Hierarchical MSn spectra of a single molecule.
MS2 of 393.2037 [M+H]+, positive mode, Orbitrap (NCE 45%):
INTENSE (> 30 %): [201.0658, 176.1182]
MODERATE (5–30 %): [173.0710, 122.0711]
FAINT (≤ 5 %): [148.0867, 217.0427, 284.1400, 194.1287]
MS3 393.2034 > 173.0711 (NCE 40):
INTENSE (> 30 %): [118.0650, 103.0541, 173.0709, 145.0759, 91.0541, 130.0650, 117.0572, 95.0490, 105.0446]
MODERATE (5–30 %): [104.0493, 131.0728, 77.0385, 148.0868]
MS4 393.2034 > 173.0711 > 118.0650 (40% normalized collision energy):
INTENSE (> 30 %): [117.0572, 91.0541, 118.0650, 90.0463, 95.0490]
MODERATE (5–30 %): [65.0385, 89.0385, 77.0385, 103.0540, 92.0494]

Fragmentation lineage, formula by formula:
C21H25N6O2+ -(C11H16N4O)-> C10H9N2O+ -(C2HNO)-> C8H8N+
1. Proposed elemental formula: C21H24N6O2
2. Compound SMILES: Cc1ccc(N2CCCC(NC(=O)c3ccc(-n4c(C)c[nH]c4=O)cc3)C2)nn1
3. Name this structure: 4-(5-methyl-2-oxo-2,3-dihydro-1H-imidazol-1-yl)-N-[1-(6-methylpyridazin-3-yl)piperidin-3-yl]benzamide
